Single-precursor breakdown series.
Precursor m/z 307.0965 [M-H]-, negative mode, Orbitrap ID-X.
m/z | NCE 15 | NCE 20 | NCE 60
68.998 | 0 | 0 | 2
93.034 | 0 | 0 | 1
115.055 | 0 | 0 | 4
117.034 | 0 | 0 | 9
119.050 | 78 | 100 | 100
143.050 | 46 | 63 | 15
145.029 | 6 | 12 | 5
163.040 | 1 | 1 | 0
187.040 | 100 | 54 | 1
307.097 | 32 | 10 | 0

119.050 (C8H7O-) becomes the base peak at high energy, while 187.040 (C11H7O3-) holds that role at low energy.
Q: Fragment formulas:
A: 187.040 C11H7O3-, 145.029 C9H5O2-, 143.050 C10H7O-, 119.050 C8H7O-
Q: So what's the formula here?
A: C19H16O4
Q: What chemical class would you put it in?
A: Linear diarylheptanoids
Q: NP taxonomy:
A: Shikimates and Phenylpropanoids > Diarylheptanoids
Q: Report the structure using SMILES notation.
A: O=C(C=Cc1ccc(O)cc1)CC(=O)C=Cc1ccc(O)cc1
Q: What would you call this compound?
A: Bisdemethoxycurcumin
Q: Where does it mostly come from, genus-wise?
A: Curcuma
